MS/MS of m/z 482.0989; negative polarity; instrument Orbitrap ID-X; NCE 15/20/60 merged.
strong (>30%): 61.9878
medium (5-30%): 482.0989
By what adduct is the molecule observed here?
[M+Cl]-
Calc. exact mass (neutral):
447.1286
Which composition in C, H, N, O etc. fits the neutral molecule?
C21H25N3O4S2
Which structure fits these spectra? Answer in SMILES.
CN(C)C(=O)c1csc(S(=O)(=O)N2CCC(C(=O)N3CCc4ccccc43)CC2)c1
Name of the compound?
5-{[4-(2,3-DIHYDRO-1H-INDOLE-1-CARBONYL)PIPERIDIN-1-YL]SULFONYL}-N,N-DIMETHYLTHIOPHENE-3-CARBOXAMIDE
